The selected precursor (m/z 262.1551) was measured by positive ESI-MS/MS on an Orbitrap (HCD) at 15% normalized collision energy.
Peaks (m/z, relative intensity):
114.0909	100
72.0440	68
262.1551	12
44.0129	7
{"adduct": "[M+H]+", "candidate_formulas": "C14H19N3O2 (+0.4 ppm), C7H19N9S (-2.3 ppm), C9H20ClN7 (+3.6 ppm); 4 CHNOPSFCl formulas within 5 ppm", "formula": "C14H19N3O2", "smiles": "CCN(C(=O)NCc1noc2ccccc12)C(C)C"}
